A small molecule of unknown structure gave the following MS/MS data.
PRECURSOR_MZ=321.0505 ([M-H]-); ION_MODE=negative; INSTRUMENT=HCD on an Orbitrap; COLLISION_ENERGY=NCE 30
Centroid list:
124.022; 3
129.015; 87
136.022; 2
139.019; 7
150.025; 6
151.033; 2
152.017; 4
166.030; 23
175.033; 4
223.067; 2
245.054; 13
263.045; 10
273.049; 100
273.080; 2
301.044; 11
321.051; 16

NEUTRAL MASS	322.0588
FORMULA	C15H12F2N2O2S
SMILES	Cc1sc(NC(=O)COc2ccc(F)cc2F)c(C#N)c1C
